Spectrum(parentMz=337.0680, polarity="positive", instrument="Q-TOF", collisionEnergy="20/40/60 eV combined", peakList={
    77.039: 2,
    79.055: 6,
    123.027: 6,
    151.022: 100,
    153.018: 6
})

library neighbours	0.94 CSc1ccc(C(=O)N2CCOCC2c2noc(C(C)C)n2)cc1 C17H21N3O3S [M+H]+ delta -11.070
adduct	[M+H]+
formula	C15H16N2O3S2
precursor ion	C15H17N2O3S2+
diagnostic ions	77.039 = phenyl
smiles	CS(=O)(=O)Nc1ccccc1NC(=O)c1cc2c(s1)CCC2
name	N-(2-methanesulfonamidophenyl)-4H,5H,6H-cyclopenta[b]thiophene-2-carboxamide
